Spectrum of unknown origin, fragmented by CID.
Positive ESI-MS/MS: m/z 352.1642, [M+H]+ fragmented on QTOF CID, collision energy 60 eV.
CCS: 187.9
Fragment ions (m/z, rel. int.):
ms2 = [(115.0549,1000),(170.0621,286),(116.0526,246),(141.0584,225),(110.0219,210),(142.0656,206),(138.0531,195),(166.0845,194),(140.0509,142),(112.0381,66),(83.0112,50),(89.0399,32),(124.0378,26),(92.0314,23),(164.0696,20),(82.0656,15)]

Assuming [M+H]+, subtracting the adduct gives 352.1642 - 1.0073 = 351.1569 Da for the neutral.
Accurate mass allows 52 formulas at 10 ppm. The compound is C18H20F3N3O (+3.1 ppm, 9 rings plus double bonds).
Assigned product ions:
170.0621 C11H8NO+, loss of C7H13F3N2
166.0845 C7H11F3N+, loss of C11H10N2O
142.0656 C10H8N+, loss of C8H13F3N2O
138.0531 C5H7F3N+, loss of C13H14N2O
112.0381 C3H5F3N+, loss of C15H16N2O
110.0219 C3H3F3N+, loss of C15H18N2O
83.0112 C2H2F3+, loss of C16H19N3O
The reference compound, N#CC1(c2ccc(C(=O)NC3CCCN(CC(F)(F)F)C3)cc2)CC1, has the formula C18H20F3N3O.
